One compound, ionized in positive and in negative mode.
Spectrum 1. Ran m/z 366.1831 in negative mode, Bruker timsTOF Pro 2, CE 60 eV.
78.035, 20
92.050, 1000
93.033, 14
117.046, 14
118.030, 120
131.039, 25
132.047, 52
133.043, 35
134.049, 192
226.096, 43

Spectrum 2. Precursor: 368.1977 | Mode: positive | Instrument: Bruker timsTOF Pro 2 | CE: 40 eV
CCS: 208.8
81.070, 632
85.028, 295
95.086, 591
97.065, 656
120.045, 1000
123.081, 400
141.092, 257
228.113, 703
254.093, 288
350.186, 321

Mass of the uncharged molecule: 367.1904 from 366.1831 as [M-H]-, 367.1904 from 368.1977 as [M+H]+.
Which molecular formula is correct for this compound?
C21H25N3O3
Fragment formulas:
from the [M-H]- precursor, 134.049 C7H6N2O-, 133.043 C7H5N2O-, 132.047 C8H6NO-, 118.030 C7H4NO-, 92.050 C6H6N-
Record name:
4-[3-(oxan-2-yl)propanamido]-N-[(pyridin-4-yl)methyl]benzamide
Compound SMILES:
O=C(CCC1CCCCO1)Nc1ccc(C(=O)NCc2ccncc2)cc1
